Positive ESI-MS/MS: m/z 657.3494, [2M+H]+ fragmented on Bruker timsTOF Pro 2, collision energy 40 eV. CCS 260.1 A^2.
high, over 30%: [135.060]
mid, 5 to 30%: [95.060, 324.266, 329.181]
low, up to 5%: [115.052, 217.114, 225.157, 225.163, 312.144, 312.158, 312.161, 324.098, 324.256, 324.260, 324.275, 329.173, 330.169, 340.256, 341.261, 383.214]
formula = C18H21FN4O
fragments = 135.060 C9H8F+; 95.060 C5H7N2+
smiles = Cn1cc(C2NC(=O)CCC2NCC=Cc2ccc(F)cc2)cn1
